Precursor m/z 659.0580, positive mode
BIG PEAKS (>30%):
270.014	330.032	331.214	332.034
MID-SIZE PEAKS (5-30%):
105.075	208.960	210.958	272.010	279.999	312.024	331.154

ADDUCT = [2M+H]+
FORMULA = C13H16BrNO4
RDBE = 6
SMILES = COCCC(=O)NC(CC(=O)O)c1cccc(Br)c1
NAME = 3-(3-bromophenyl)-3-(3-methoxypropanamido)propanoic acid
INSTRUMENT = Bruker timsTOF Pro 2
COLLISION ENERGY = 40 eV
CCS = 235.0
